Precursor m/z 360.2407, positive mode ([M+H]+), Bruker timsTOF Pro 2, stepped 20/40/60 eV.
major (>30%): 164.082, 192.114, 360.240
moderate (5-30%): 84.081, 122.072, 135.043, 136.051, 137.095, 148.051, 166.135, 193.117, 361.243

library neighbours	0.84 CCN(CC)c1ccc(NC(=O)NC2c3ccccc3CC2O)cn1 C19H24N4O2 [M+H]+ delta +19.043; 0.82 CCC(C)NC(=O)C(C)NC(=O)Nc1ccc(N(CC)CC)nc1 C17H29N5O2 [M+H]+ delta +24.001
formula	C19H29N5O2
fragments	192.114 C10H14N3O+, 166.135 C9H16N3+, 164.082 C8H10N3O+
diagnostic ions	84.081 = tetrahydropyridinium (piperidine type)
smiles	CCN(CC)c1ccc(NC(=O)NC2CCN(C(=O)C3CC3)CC2)cn1
